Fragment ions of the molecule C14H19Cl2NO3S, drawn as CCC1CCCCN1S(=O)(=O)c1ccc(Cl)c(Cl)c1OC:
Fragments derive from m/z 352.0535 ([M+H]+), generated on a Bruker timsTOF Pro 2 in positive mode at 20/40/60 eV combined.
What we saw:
75.0229 (20), 84.0809 (40, C5H10N+), 97.1014 (52, C7H13+), 111.0000 (84, C6H4Cl+), 112.1123 (25, C7H14N+), 112.9791 (18), 140.9743 (28), 159.9481 (36, C6H2Cl2O+), 174.9717 (26, C7H5Cl2O+), 190.9669 (81), 238.9338 (100, C7H5Cl2O3S+), 255.9601 (29, C7H8Cl2NO3S+), 267.9601 (60, C8H8Cl2NO3S+), 352.0540 (85, C14H20Cl2NO3S+)
Ion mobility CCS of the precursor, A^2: 168.3
